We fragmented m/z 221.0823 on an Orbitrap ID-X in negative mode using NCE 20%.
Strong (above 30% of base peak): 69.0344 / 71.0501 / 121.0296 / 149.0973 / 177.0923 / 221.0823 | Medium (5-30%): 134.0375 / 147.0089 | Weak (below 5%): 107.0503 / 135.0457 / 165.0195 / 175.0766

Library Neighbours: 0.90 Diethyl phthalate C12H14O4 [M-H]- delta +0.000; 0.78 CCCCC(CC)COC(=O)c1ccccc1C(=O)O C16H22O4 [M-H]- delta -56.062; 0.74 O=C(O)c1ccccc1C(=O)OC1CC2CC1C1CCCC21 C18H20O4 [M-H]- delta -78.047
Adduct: [M-H]-
Candidate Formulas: C12H14O4 (+1.7 ppm), C9H15FO5 (-3.5 ppm), C13H10N4 (-4.4 ppm); 4 CHNOPSFCl formulas within 5 ppm
Formula: C12H14O4
Precursor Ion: C12H13O4-
Fragments: 177.0923 C11H13O2-; 149.0973 C10H13O-; 147.0089 C8H3O3-; 134.0375 C8H6O2-; 121.0296 C7H5O2-; 107.0503 C7H7O-; 71.0501 C4H7O-; 69.0344 C4H5O-
Class: Benzenoids / Benzene and substituted derivatives
Smiles: CCCCOC(=O)c1ccccc1C(=O)O
Name: Monobutyl phthalate
Main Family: Formicidae
